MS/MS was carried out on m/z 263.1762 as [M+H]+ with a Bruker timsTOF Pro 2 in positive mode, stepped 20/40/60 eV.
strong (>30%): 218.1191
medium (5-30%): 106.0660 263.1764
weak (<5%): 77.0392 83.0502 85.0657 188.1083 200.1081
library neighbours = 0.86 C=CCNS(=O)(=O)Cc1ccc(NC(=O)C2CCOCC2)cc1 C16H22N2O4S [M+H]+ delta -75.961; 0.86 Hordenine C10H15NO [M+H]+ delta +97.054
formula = C15H22N2O2
precursor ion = C15H23N2O2+
rdbe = 6
groups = amide; secondary amine; benzene ring
smiles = c1ccc(CNCC)c(NC(=O)C2CCOCC2)c1
